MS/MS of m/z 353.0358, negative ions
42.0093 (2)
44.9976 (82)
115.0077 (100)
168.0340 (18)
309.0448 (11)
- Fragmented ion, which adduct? [M+HCOO]-
- So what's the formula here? C8H8N10S2
- Structure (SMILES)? Cn1nnnc1Sc1ccc(Sc2nnnn2C)nn1
- MS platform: Orbitrap ID-X
- Which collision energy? 15% (normalized)
